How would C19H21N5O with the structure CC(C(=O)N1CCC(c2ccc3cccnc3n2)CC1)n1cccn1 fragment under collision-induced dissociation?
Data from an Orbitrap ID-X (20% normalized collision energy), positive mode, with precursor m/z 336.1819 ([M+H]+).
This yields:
big peaks [>30%]: 336.1819 [C19H22N5O+] | mid-size peaks [5-30%]: 214.1338 [C13H16N3+]	268.1446 [C16H18N3O+]
